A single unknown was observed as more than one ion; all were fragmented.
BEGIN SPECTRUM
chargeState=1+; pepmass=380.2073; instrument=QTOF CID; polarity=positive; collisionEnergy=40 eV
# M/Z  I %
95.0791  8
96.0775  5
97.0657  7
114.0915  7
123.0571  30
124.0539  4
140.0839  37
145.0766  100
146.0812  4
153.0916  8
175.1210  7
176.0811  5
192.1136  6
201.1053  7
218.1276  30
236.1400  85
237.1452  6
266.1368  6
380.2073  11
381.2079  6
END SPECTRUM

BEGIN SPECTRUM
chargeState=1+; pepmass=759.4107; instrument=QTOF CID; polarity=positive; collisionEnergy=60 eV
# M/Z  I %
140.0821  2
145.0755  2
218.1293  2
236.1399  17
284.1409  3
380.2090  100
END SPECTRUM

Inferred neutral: 379.2000 from 380.2073 as [M+H]+, 379.2017 from 759.4107 as [2M+H]+
Q: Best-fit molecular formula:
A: C21H25N5O2
Q: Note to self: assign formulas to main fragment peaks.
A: from the [2M+H]+ precursor, 380.2090 C21H26N5O2+; 284.1409 C16H18N3O2+; 236.1399 C12H18N3O2+
Q: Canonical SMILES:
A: Cn1cncc1CC(=O)NC1CC(Cn2ccnc2-c2ccccc2)CC1O
